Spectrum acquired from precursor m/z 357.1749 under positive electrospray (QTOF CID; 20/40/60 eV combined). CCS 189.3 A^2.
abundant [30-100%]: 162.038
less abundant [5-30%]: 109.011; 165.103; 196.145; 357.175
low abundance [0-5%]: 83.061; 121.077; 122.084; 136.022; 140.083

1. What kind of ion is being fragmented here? [M+H]+
2. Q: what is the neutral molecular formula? C19H24N4OS
3. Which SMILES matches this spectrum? c1(C(=O)N(C)C(C)c2nc3ccccc3s2)cc(C(C)(C)C)nn1C
